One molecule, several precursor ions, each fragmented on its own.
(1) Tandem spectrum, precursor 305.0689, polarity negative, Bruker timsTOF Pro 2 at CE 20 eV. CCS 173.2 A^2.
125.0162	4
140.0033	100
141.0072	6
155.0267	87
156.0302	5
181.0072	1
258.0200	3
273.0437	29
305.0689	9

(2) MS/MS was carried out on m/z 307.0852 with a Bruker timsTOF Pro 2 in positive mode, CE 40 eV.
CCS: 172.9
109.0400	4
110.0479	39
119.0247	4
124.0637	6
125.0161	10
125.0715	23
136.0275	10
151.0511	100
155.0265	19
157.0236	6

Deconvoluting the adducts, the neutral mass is 306.0762 from 305.0689 as [M-H]-, 306.0779 from 307.0852 as [M+H]+.
FORMULA: C15H15ClN2O3
FRAGMENTS: from the [M+H]+ precursor, 155.0265 C8H8ClO+; 151.0511 C7H7N2O2+; 125.0715 C6H9N2O+; 125.0161 C7H6Cl+; 110.0479 C5H6N2O+
SMILES: COc1ccc(NC(=O)Cc2cc(Cl)ccc2OC)cn1
